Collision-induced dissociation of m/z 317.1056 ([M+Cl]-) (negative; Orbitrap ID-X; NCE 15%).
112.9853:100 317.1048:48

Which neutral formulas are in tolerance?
C9H22N4O4S (+0.1 ppm), C17H18N2O2 (-2.2 ppm), C9H20ClFN6O (-3.2 ppm), C10H18N8S (-4.7 ppm), C10H23FN4S2 (+4.9 ppm); 11 CHNOPSFCl formulas within 5 ppm
Predicted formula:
C17H18N2O2
